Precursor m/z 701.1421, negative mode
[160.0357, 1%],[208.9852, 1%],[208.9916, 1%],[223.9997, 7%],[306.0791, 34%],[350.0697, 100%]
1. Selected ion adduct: [2M-H]-
2. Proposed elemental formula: C14H16F3NO4S
3. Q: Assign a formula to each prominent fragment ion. 223.9997 C7H5F3NO2S-
4. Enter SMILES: O=C(O)CCC1CCCN1S(=O)(=O)c1cccc(C(F)(F)F)c1
5. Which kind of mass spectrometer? Bruker timsTOF Pro 2
6. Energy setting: 20/40/60 eV combined
7. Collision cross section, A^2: 239.3
